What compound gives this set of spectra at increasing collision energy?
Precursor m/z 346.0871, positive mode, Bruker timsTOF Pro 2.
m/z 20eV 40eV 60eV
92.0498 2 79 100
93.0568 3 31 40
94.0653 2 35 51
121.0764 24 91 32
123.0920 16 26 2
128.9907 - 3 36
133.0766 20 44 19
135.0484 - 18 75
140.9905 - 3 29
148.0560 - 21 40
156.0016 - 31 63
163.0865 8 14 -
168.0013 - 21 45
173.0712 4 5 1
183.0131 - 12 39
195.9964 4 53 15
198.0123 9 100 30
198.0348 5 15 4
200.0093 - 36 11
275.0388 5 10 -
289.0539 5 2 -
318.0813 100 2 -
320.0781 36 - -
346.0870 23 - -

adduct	[M+H]+
fragments	128.9907 C6H3ClF+; 123.0920 C7H11N2+; 121.0764 C7H9N2+; 94.0653 C6H8N+; 92.0498 C6H6N+
formula	C16H13ClFN5O
smiles	CN(Cc1ccccn1)C(=O)c1cn(-c2cccc(Cl)c2F)nn1
